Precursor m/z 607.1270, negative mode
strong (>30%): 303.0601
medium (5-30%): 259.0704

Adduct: [2M-H]-
Formula: C12H11F3N2O4
Fragments: 303.0601 C12H10F3N2O4-, 259.0704 C11H10F3N2O2-
Rdbe: 7
Smiles: O=C(O)C1CN(C(=O)c2ccc(C(F)(F)F)nc2)CCO1
Instrument: Bruker timsTOF Pro 2
Collision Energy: 20/40/60 eV combined
Ccs: 225.9
